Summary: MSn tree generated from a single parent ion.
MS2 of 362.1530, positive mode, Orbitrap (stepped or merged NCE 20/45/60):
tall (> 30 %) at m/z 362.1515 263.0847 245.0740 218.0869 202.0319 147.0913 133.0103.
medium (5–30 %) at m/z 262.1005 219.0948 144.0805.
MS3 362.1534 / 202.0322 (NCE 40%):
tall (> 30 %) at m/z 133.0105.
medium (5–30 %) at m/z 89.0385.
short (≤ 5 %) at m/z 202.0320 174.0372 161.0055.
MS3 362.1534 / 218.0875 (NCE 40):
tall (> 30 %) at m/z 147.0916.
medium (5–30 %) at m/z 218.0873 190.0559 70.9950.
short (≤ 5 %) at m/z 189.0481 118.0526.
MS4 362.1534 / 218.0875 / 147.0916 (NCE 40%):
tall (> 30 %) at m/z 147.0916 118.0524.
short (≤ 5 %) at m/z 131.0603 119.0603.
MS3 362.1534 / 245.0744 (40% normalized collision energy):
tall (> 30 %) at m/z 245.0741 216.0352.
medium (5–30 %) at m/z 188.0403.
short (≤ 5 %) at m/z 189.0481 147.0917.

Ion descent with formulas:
C18H24N3O3S+, minus C7H16N2O2 gives C11H8NOS+
C18H24N3O3S+, minus C6H10NO3 gives C12H14N2S+
C18H24N3O3S+, minus C5H11NO2 gives C13H13N2OS+
Q: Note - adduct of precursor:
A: [M+H]+
Q: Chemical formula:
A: C18H23N3O3S
Q: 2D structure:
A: CCCc1cc(-c2nc(CC(=O)NC(C(=O)O)C(C)C)cs2)ccn1
